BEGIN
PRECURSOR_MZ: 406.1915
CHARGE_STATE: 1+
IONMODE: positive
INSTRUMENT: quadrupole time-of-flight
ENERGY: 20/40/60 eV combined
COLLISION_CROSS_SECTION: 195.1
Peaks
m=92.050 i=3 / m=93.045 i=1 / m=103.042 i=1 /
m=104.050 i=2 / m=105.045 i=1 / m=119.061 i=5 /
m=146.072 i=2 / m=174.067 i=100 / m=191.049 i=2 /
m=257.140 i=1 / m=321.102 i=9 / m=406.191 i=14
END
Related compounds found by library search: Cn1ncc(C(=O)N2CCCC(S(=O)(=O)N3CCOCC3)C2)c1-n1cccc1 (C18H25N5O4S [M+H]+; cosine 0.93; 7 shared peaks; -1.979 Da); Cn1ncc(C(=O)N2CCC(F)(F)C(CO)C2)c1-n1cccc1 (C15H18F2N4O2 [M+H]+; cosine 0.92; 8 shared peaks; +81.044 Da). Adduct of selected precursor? [M+H]+. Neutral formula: C19H27N5O3S. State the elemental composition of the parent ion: C19H28N5O3S+. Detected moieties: amide; sulfonamide; piperidine; pyrazole. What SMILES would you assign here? Cn1ncc(C(=O)N2CCCC(S(=O)(=O)NC3CCCC3)C2)c1-n1cccc1.
